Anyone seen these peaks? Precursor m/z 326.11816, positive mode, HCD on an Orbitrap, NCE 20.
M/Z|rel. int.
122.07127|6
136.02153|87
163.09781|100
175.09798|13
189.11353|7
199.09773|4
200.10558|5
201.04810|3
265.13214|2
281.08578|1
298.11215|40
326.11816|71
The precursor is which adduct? [M+H]+. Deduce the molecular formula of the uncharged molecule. C15H15N7S. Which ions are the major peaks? 175.09798 C9H11N4+; 163.09781 C8H11N4+. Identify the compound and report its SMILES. Cc1cc(NCc2cn(-c3cccs3)nn2)n2nc(C)cc2n1.
